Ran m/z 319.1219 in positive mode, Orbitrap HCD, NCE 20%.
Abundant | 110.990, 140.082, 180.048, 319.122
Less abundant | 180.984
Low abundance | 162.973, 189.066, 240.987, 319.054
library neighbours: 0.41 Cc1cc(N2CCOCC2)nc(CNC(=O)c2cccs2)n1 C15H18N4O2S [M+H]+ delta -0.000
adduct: [M+H]+
neutral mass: 318.1150
candidate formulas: C15H18N4O2S (-1.3 ppm), C14H22O6S (+2.9 ppm), C8H21ClFN6O2P (+3.2 ppm), C10H21F3N4S2 (-4.2 ppm), C12H19FN4O3S (-4.9 ppm); 28 CHNOPSFCl formulas within 5 ppm
formula: C15H18N4O2S
precursor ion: C15H19N4O2S+
fragments: 180.048 C9H10NOS+; 140.082 C6H10N3O+; 110.990 C5H3OS+
rdbe: 9
smiles: CN(C)c1cncc(OC2CCN(C(=O)c3cccs3)C2)n1
